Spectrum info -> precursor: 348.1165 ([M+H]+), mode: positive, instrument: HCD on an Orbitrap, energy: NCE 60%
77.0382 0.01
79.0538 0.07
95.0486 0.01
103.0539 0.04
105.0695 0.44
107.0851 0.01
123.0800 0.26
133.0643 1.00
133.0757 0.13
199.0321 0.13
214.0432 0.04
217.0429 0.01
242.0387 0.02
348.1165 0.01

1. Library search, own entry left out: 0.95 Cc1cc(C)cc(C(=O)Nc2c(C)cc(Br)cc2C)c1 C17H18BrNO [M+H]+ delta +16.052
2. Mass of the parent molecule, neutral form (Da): 347.1092
3. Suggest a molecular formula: C20H17N3OS
4. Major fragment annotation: 199.0321 C11H7N2S+; 133.0643 C9H9O+; 105.0695 C8H9+
5. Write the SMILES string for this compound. Cc1ccc(C(=O)Nc2cccc(-c3cn4ccsc4n3)c2)cc1C
